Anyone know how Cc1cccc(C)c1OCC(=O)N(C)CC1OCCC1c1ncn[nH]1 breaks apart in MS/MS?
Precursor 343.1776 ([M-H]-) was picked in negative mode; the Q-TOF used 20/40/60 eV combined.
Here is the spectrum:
strong (>30%): 121.0653 [C8H9O-] 181.1097 [C8H13N4O-] 343.1772 [C18H23N4O3-]
medium (5-30%): 94.0390 108.0550 [C5H6N3-] 151.0973 [C7H11N4-]
weak (<5%): 107.0476 120.0557 [C6H6N3-] 134.0977 [C9H12N-] 135.0675 [C6H7N4-] 191.0921 [C9H11N4O-]
